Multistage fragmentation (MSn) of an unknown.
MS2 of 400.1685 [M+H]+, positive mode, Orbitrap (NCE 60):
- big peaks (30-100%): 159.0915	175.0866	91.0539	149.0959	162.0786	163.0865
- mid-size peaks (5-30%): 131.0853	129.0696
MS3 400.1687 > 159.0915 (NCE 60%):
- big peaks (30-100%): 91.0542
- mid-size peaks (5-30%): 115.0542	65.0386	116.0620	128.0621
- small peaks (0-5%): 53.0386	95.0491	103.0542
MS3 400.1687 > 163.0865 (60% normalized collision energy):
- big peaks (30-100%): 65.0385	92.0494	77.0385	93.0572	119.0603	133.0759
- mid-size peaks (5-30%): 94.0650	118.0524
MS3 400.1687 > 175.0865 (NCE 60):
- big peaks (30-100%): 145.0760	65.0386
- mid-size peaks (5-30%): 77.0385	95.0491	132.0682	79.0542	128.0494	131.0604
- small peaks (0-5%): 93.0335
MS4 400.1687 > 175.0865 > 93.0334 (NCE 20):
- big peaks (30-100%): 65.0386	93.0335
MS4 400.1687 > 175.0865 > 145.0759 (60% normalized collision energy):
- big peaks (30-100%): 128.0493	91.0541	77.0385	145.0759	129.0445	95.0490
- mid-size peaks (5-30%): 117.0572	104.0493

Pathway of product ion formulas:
C21H26N3O3S+ -(C11H15NO3S)-> C10H11N2+
C21H26N3O3S+ -(C12H15NO2S)-> C9H11N2O+
C21H26N3O3S+ -(C11H15NO2S)-> C10H11N2O+ -(CH2O)-> C9H9N2+
{"formula": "C21H25N3O3S", "smiles": "Cc1nn(CCNS(=O)(=O)c2ccc3c(c2)CCCC3)c(C)c1-c1ccco1"}
